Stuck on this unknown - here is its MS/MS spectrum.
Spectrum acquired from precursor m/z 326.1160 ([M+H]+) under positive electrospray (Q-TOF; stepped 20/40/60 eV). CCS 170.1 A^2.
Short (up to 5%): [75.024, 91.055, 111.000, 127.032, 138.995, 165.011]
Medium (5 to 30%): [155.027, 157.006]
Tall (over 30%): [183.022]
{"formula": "C16H20ClNO4", "groups": "carboxylic acid, tertiary amine, benzene ring, aryl chloride", "smiles": "CC(C(=O)O)N(Cc1cc2c(cc1Cl)OCCO2)C1CCC1"}
